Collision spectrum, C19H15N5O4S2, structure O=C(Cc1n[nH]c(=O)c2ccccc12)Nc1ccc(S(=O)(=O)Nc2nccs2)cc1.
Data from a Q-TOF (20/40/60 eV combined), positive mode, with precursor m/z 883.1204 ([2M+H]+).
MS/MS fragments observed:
High, > 30 %	442.064 [C19H16N5O4S2+]
Mid, 5–30 %	156.012 [C6H6NO2S+] 187.050 [C10H7N2O2+] 278.092 [C16H12N3O2+]
Low, ≤ 5 %	159.055 [C9H7N2O+]
CCS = 273.2
